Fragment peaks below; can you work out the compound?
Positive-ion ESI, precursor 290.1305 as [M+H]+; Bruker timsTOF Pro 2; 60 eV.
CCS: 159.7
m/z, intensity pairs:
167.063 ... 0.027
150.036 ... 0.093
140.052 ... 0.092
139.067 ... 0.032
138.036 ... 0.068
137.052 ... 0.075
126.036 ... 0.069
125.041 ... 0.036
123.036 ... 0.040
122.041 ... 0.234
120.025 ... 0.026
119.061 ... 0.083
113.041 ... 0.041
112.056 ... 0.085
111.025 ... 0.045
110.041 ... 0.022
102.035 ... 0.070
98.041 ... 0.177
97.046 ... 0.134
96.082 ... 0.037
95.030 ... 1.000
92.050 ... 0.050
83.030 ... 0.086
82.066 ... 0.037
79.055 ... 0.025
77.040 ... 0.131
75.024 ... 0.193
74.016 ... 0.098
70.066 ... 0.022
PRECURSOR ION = C15H17FN3O2+
FRAGMENTS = 125.041 C7H6FO+; 113.041 C6H6FO+; 111.025 C6H4FO+; 97.046 C6H6F+; 96.082 C6H10N+; 95.030 C6H4F+; 83.030 C5H4F+; 82.066 C5H8N+
FORMULA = C15H16FN3O2
GROUPS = secondary amine; benzene ring; pyrrolidine; aryl fluoride
SMILES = Fc1ccc(OCc2noc(C3CC34CCNC4)n2)cc1
